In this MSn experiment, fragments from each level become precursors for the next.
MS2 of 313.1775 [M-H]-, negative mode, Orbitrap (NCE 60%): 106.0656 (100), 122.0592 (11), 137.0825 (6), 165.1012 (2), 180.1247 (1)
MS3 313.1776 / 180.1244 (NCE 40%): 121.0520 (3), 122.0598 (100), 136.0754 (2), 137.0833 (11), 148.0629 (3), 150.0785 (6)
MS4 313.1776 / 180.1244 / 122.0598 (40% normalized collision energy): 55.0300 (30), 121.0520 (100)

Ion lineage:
C16H21N6O-, minus C8H7NO gives C8H14N5-
Formula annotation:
C16H22N6O
Structure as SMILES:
Cc1ccccc1NC(=O)Nc1cnc(N(C)C)nc1N(C)C
